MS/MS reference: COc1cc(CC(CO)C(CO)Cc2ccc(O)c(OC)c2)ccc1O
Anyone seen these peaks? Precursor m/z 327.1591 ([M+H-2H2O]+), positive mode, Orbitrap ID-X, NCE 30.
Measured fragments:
137.0600 : 1000,
163.0758 : 712,
133.0653 : 325
